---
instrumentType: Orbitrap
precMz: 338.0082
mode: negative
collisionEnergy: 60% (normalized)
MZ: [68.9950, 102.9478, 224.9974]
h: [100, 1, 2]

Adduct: [M-H]-
Neutral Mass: 339.0153
Formula: C13H7F6NOS
Precursor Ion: C13H6F6NOS-
Groups: amide, benzene ring, thiophene, trifluoromethyl
Smiles: O=C(Nc1ccc(-c2ccccc2C(F)(F)F)s1)C(F)(F)F
